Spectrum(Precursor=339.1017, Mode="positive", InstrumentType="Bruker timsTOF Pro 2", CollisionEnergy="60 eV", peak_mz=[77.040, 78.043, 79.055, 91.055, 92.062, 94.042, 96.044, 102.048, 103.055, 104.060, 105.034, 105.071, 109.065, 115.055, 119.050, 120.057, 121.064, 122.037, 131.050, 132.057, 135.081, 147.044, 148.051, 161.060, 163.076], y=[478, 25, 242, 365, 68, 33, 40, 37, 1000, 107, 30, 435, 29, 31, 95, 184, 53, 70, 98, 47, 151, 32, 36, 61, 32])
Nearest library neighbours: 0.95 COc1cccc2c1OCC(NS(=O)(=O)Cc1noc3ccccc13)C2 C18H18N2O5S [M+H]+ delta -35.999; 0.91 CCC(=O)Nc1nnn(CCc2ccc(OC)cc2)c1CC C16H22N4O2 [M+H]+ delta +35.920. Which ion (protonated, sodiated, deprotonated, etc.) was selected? [M+H]+. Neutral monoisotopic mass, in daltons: 338.0936. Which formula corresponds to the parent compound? C15H18N2O5S. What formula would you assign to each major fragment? 135.081 C9H11O+; 131.050 C9H7O+; 120.057 C8H8O+; 105.071 C8H9+; 103.055 C8H7+; 91.055 C7H7+; 79.055 C6H7+; 77.040 C6H5+. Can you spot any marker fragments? 91.055 = benzyl/tropylium, 77.040 = phenyl. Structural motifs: methoxy; sulfonamide; benzene ring. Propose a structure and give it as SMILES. COc1cccc2c1OCC(NS(=O)(=O)Cc1nocc1C)C2.
